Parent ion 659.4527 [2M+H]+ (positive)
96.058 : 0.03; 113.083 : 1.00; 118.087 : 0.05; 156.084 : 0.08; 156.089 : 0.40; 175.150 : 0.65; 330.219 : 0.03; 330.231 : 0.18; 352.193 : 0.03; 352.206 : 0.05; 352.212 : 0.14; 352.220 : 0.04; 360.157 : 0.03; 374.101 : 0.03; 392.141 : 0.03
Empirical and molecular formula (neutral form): C18H27N5O. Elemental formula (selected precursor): C36H55N10O2+. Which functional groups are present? urea; benzene ring. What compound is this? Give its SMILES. CC(C)c1ccc(C(NC(=O)NCc2ncn(C)n2)C(C)C)cc1. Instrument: Bruker timsTOF Pro 2. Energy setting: 40 eV. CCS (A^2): 259.9.
